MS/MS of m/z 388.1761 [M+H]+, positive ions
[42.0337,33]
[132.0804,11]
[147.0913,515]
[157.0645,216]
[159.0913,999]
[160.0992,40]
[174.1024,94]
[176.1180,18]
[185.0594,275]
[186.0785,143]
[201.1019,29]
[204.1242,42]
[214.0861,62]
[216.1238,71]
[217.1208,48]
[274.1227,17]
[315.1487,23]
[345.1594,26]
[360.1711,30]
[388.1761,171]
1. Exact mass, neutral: 387.1695
2. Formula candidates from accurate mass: C22H21N5O2 (-1.8 ppm), C15H26F4N3O2P (-2.7 ppm), C11H26FN7O5S (-3.1 ppm), C13H30ClN5O4S (-4.9 ppm), C13H28F2N5O2PS (+4.9 ppm); 42 CHNOPSFCl formulas within 5 ppm
3. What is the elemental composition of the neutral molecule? C22H21N5O2
4. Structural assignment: Cc1ccc(-n2nnnc2CNC(=O)COc2ccc3ccccc3c2)cc1C
5. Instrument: Orbitrap ID-X
6. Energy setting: NCE 20%
